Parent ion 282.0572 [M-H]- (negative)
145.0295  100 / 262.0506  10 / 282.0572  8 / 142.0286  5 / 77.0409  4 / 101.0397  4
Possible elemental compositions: C16H10FNO3 (0.0 ppm), C10H15ClFNO5 (+7.8 ppm), C9H15FNO6P (+8.4 ppm); 36 CHNOPSFCl formulas within 10 ppm
Proposed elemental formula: C16H10FNO3
Fragmentation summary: 262.0506 C16H8NO3-; 145.0295 C9H5O2-; 142.0286 C9H4NO-; 101.0397 C8H5-
What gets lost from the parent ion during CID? FH (hydrogen fluoride) to 262.0506
Proposed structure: O=C(Nc1ccccc1F)c1cc(=O)c2ccccc2o1
MS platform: Bruker timsTOF Pro 2
Collision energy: stepped 20/40/60 eV
Collision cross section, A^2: 163.7
